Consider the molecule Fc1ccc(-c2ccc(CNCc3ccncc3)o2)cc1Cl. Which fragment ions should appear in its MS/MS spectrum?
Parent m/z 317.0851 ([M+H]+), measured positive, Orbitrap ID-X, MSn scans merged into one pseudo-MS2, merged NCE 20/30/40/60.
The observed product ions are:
|n|m/z|norm. int.|ion|
|---|---|---|---|
|1|96.037|5|C6H5F+|
|2|108.984|6|C6H2Cl+|
|3|120.037|10||
|4|146.053|61|C10H7F+|
|5|156.985|14||
|6|156.996|16||
|7|209.017|100|C11H7ClFO+|
|8|317.086|5|C17H15ClFN2O+|
